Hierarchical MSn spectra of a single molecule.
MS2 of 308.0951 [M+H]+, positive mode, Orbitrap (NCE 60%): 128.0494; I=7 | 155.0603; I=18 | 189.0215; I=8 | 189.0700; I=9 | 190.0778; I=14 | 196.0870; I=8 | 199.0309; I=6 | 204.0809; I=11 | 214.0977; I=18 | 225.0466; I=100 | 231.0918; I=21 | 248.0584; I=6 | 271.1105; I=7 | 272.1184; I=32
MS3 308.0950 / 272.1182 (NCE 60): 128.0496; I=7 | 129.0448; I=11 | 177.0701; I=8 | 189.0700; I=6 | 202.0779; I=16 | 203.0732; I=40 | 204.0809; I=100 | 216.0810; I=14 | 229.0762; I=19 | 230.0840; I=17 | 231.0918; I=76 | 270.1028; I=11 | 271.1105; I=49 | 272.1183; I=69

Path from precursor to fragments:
C18H15ClN3+, minus ClH gives C18H14N3+
Q: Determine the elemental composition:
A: C18H14ClN3
Q: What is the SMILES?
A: Cc1nnc2n1-c1ccccc1C(c1ccc(Cl)cc1)=CC2
